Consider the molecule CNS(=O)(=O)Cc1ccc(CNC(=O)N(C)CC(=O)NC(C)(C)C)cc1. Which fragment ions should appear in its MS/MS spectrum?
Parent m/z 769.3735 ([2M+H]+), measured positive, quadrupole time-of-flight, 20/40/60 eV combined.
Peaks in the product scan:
S [> 30 %]: 145.1340,385.1902. M [5–30 %]: 89.0711,312.1016.
CCS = 273.0
